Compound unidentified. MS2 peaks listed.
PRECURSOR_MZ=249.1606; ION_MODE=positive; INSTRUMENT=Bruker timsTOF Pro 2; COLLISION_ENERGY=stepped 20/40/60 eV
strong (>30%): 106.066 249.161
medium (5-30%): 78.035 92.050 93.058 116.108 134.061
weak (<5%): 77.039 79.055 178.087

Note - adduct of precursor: [M+H]+. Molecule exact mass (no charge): 248.1525. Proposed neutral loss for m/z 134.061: C6H13NO. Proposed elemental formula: C14H20N2O2. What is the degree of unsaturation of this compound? 6. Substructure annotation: amide, pyridine, morpholine. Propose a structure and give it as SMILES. CCC1CN(C(=O)CCc2cccnc2)CCO1.
